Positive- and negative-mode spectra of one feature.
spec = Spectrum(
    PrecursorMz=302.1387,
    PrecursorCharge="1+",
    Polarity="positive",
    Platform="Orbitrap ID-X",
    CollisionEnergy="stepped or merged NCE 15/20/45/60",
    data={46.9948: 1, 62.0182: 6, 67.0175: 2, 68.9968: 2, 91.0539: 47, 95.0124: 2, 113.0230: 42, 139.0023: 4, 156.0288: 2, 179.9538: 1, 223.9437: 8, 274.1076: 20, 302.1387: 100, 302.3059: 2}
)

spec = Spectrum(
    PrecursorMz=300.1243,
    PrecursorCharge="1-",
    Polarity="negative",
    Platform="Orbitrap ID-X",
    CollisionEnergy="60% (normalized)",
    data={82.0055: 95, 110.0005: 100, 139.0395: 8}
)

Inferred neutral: 301.1314 from 302.1387 as [M+H]+, 301.1316 from 300.1243 as [M-H]-
{"formula": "C17H19NO4", "fragments": "from the [M+H]+ precursor, 274.1076 C15H16NO4+; 139.0023 C6H3O4+; 113.0230 C5H5O3+; 91.0539 C7H7+", "smiles": "CCOc1coc(C(=O)NCCCc2ccccc2)cc1=O"}
